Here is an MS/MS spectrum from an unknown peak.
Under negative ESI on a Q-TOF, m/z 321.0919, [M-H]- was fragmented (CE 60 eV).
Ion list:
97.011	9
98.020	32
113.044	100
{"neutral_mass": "322.0987", "formula": "C15H18N2O4S", "rdbe": "8", "groups": "carboxylic acid, amide, furan, thiazole", "smiles": "Cc1oc(CNC(=O)c2scnc2C(C)(C)C)cc1C(=O)O"}
